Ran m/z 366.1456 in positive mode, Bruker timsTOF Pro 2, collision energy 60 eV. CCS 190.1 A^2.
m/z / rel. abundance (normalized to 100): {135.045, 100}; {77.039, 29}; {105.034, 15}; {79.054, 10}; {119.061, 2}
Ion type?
[M+H]+
Give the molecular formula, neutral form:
C20H19N3O4
Resolved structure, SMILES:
O=C(CCCc1nc(-c2ccccc2)no1)NCc1ccc2c(c1)OCO2
Chemical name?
N-[(1,3-dioxaindan-5-yl)methyl]-4-(3-phenyl-1,2,4-oxadiazol-5-yl)butanamide
